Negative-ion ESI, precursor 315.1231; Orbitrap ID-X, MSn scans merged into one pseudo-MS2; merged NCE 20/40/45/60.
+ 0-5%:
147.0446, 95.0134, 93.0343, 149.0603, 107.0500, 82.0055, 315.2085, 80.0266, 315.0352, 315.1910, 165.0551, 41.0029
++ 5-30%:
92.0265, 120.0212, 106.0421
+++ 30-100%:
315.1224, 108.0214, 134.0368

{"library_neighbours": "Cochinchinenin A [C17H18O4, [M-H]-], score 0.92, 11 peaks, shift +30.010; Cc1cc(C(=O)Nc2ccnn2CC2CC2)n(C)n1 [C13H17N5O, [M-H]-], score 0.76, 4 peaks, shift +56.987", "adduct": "[M-H]-", "candidate_formulas": "C8H18F2N6O5 (-0.9 ppm), C12H21N4O4P (+1.1 ppm), C18H20O5 (-2.2 ppm), C11H17FN6O4 (+2.7 ppm), C9H19F3N6OS (+3.4 ppm); 22 CHNOPSFCl formulas within 5 ppm", "formula": "C18H20O5", "smiles": "COc1cc(OC)c(CCC(=O)c2ccc(O)cc2)c(OC)c1", "name": "Loureirin B"}
